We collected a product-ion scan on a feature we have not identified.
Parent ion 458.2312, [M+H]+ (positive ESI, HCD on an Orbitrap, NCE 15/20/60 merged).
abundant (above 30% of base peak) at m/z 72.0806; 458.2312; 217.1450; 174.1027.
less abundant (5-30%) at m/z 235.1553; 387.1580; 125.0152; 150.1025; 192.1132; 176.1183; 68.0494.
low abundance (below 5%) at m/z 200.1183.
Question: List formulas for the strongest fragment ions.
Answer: 387.1580 C20H24ClN4O2+; 235.1553 C12H19N4O+; 217.1450 C12H17N4+; 192.1132 C10H14N3O+; 174.1027 C10H12N3+; 150.1025 C8H12N3+; 125.0152 C7H6Cl+; 72.0806 C4H10N+
Question: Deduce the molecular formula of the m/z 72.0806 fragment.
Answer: C4H10N+
Question: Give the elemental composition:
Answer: C24H32ClN5O2
Question: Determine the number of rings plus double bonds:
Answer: 11
Question: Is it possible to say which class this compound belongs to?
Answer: Diazinanes / Piperazines
Question: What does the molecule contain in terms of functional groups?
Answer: amide; alcohol; secondary amine; aniline nitrogen; benzene ring; piperazine; pyrimidine
Question: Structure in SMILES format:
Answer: CC(C)NCC(C(=O)N1CCN(c2ncnc3c2C(C)CC3O)CC1)c1ccc(Cl)cc1
Question: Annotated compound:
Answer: Ipatasertib
